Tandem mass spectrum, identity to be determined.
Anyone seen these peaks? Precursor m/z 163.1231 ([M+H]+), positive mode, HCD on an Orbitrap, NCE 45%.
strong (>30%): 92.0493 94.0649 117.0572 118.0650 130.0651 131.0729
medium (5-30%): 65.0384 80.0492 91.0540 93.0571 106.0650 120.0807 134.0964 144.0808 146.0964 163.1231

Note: [M+H]+ assumed; M = 163.1231 - 1.0073 = 162.1158 Da.
Unambiguously C10H14N2: the only formula within 5 ppm (+0.8 ppm, RDBE 5).
Fragment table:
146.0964 C10H12N+, loss of ammonia (H3N)
131.0729 C9H9N+, loss of CH6N
130.0651 C9H8N+, loss of CH7N
120.0807 C8H10N+, loss of C2H5N
118.0650 C8H8N+, loss of C2H7N
117.0572 C8H7N+, loss of C2H8N
94.0649 C6H8N+, loss of C4H7N
92.0493 C6H6N+, loss of C4H9N
91.0540 C7H7+, loss of C3H8N2
Fragment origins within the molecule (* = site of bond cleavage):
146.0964 *CCCCC(*)c1cccnc1
131.0729 *CCCC(*)c1cccnc1
130.0651 *CCCC(*)c1cccnc1
120.0807 *CCC(*)c1cccnc1
Based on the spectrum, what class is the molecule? Alkaloids and derivatives
Which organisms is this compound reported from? Nicotiana glauca, Anabasis aphylla and 64 more
We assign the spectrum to 3-(piperidin-2-yl)pyridine, formula C10H14N2, SMILES c1ccncc1C1CCCCN1.
